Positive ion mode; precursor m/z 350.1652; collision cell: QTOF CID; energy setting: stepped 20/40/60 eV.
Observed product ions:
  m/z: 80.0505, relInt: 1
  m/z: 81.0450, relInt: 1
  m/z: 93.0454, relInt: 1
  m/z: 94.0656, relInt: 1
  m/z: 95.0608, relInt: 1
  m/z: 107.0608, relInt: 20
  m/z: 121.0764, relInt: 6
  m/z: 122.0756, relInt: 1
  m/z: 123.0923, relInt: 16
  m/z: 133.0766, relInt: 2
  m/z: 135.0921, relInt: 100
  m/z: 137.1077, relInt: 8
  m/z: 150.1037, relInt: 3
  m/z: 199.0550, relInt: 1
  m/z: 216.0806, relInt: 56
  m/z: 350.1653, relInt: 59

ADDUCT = [M+H]+
NEUTRAL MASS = 349.1572
FORMULA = C16H23N5O2S
SMILES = Cn1nc2c(c1S(=O)(=O)NCc1cnn3c1CCCC3)CCCC2
